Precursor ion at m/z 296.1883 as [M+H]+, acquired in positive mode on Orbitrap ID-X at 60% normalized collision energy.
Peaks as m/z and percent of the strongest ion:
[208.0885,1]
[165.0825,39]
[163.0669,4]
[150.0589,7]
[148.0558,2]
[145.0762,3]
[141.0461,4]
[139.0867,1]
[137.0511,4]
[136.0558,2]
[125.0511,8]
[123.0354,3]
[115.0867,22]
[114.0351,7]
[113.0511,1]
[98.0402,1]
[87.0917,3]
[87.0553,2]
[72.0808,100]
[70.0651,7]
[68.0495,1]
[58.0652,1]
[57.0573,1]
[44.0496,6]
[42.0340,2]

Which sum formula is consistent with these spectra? C14H22FN5O. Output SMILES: CN(C)CCNC(=O)NC1CCN(c2ncccc2F)C1.
